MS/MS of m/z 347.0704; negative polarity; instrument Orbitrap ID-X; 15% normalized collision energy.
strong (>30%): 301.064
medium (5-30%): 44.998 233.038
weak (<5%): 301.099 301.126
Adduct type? [M+HCOO]-. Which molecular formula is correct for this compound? C15H14N2O3S. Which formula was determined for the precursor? C16H15N2O5S-. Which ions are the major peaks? 301.064 C15H13N2O3S-; 233.038 C11H9N2O2S-. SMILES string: O=C(NCC(C)(O)c1ccco1)c1ccc2ncsc2c1.
